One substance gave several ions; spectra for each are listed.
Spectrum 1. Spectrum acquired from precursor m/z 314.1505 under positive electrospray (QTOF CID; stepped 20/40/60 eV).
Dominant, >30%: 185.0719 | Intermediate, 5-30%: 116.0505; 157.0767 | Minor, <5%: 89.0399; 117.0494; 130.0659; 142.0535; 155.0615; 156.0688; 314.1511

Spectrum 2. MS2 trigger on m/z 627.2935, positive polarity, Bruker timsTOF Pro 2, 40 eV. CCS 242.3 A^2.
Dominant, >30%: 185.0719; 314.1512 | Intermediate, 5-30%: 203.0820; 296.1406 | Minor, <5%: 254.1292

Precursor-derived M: 313.1432 from 314.1505 as [M+H]+; 313.1431 from 627.2935 as [2M+H]+.
formula: C17H19N3O3
fragments: from the [2M+H]+ precursor, 314.1512 C17H20N3O3+; 296.1406 C17H18N3O2+; 185.0719 C11H9N2O+
smiles: C(=O)(c1ccc(-n2ccc(C)n2)cc1)N1CCCC1CC(=O)O
